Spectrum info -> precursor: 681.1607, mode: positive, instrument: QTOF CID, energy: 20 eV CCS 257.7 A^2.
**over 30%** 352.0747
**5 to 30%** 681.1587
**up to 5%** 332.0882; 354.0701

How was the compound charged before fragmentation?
[2M+Na]+
Candidate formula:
C15H20ClNO3S
What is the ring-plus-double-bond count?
6
